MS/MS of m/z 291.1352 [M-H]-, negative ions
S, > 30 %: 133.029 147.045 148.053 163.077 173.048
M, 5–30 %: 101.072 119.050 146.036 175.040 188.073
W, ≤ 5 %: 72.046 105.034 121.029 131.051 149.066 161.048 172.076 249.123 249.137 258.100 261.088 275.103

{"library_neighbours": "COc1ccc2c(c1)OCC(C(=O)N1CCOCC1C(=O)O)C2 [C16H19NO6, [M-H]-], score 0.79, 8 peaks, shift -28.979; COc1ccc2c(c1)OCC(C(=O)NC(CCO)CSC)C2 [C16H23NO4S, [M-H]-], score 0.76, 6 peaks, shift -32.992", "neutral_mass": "292.1423", "candidate_formulas": "C15H20N2O4 (+0.6 ppm), C13H22F2N2OS (+1.3 ppm), C8H20N8O2S (-1.8 ppm), C16H16N6 (-4.0 ppm); 23 CHNOPSFCl formulas within 10 ppm", "formula": "C15H20N2O4", "precursor_ion": "C15H19N2O4-", "fragments": "188.073 C11H10NO2-; 175.040 C10H7O3-; 173.048 C10H7NO2-; 163.077 C10H11O2-; 148.053 C9H8O2-; 147.045 C9H7O2-; 133.029 C8H5O2-; 101.072 C4H9N2O-", "smiles": "COc1ccc2c(c1)OCC(C(=O)NCCNC(C)=O)C2", "instrument": "Bruker timsTOF Pro 2", "collision_energy": "40 eV", "ccs": "167.9"}
